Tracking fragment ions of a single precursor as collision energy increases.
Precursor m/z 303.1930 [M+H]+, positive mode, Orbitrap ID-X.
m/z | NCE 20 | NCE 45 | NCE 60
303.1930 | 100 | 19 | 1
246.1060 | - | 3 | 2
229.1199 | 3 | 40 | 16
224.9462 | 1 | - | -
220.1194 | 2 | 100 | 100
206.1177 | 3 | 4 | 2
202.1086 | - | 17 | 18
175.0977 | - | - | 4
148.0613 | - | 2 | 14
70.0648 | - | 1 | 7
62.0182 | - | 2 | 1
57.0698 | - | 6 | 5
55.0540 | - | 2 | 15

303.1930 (C15H23N6O+) rules the low-energy spectrum, and 220.1194 (C10H14N5O+) rules the high-energy one.
Main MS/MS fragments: 229.1199 C11H13N6+; 220.1194 C10H14N5O+; 202.1086 C10H12N5+; 148.0613 C6H6N5+; 55.0540 C4H7+. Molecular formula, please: C15H22N6O. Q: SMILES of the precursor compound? CC(C)CNC(=O)c1nc(N2CCCC2)c2cnn(C)c2n1.
